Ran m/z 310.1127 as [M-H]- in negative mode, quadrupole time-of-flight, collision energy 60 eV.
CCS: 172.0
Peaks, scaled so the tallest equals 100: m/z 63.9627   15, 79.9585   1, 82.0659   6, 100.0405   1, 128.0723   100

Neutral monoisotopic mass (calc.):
311.1191
Which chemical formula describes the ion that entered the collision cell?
C15H20NO4S-
Note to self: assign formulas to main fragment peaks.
128.0723 C6H10NO2-; 82.0659 C5H8N-; 63.9627 O2S-
Label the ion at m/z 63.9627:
O2S-
Which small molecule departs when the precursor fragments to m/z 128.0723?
C9H10O2S
Formula:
C15H21NO4S
Q: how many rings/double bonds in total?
6
Which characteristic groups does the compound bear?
carboxylic acid; sulfonamide; benzene ring; pyrrolidine
Which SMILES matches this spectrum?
CCc1ccc(CS(=O)(=O)N2C(C)CCC2C(=O)O)cc1
Molecule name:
rac-(2R,5R)-1-[(4-ethylphenyl)methanesulfonyl]-5-methylpyrrolidine-2-carboxylic acid
